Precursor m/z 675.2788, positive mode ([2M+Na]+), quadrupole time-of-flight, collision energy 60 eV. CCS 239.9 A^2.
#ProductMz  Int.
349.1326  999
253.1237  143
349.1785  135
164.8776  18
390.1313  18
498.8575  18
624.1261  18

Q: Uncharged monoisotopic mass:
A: 326.1442
Q: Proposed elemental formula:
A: C16H20F2N2O3
